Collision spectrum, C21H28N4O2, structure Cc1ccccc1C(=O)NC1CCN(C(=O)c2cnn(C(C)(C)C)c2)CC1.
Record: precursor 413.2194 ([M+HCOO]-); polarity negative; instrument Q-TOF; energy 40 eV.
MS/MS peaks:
367.2131	100,
217.1345	41,
311.1546	6,
166.0990	5,
134.0613	5,
91.0540	3
